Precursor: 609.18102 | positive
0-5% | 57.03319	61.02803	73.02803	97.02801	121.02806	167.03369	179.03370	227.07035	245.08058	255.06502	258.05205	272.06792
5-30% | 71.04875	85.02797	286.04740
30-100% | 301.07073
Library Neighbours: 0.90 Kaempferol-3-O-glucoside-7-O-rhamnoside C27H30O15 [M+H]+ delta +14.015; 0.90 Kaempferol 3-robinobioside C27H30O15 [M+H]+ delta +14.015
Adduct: [M+H]+
Formula: C28H32O15
Class: Phenylpropanoids and polyketides > Flavonoids > Flavonoid glycosides
Np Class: Shikimates and Phenylpropanoids / Flavonoids / Flavonols
Groups: phenol, alcohol, methoxy, glycoside, benzene ring
Smiles: COc1ccc(-c2oc3cc(OC4OC(C)C(O)C(O)C4O)cc(O)c3c(=O)c2OC2OC(CO)C(O)C(O)C2O)cc1
Reported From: Asplenium bulbiferum
Instrument: Orbitrap ID-X
Collision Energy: 60% (normalized)
